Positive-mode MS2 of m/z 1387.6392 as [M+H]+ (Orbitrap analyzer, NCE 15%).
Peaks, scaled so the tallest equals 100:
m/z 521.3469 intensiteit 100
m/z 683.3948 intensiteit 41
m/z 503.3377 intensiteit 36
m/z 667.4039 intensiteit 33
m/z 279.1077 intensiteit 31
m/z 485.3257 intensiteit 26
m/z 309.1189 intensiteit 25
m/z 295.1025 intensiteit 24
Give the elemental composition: C63H102O33. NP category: Terpenoids / Triterpenoids. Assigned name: platycodin D3. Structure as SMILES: CC1OC(OC2C(OC(=O)C34CCC(C)(C)CC3C3=CCC5C6(C)CC(O)C(OC7OC(COC8OC(CO)C(O)C(O)C8O)C(O)C(O)C7O)C(CO)(CO)C6CCC5(C)C3(C)CC4O)OCC(O)C2O)C(O)C(O)C1OC1OCC(O)C(OC2OCC(O)(CO)C2O)C1O. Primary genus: Platycodon.
